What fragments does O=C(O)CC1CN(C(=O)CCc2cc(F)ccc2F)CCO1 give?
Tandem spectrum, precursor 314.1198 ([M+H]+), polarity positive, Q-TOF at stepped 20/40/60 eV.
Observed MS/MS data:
s (above 30% of base peak): 86.0611 [C4H8NO+], 101.0394, 121.0459, 128.0717 [C6H10NO2+], 141.0520 [C8H7F2+], 146.0817 [C6H12NO3+], 314.1205 [C15H18F2NO4+]
m (5-30%): 85.0295 [C4H5O2+], 100.0767 [C5H10NO+], 110.0609, 127.0365 [C7H5F2+], 169.0468 [C9H7F2O+], 254.0997 [C13H14F2NO2+]
w (below 5%): 75.0237, 82.0658 [C5H8N+], 296.1089 [C15H16F2NO3+]
Collision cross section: 161.7
